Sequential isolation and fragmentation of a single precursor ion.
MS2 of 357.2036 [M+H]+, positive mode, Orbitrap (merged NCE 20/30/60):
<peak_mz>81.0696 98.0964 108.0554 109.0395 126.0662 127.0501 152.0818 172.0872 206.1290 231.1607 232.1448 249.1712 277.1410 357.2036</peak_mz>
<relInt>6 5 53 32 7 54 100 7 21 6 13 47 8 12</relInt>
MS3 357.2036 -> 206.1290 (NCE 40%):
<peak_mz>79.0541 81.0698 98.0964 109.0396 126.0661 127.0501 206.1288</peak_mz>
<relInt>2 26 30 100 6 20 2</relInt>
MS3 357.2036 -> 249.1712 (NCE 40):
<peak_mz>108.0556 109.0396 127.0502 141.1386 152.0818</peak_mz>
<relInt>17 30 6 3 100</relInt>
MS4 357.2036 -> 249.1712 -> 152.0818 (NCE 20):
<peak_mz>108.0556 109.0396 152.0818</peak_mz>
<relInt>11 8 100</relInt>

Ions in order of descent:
C18H25N6O2+ -(C7H9N3O)-> C11H16N3O+
C18H25N6O2+ -(C5H4N2O)-> C13H21N4O+ -(C6H11N)-> C7H10N3O+
Suggest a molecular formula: C18H24N6O2
Inferred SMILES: Cc1cn[nH]c1C(=O)N1CCN(C(=O)c2[nH]ncc2C)C2CCCCC21
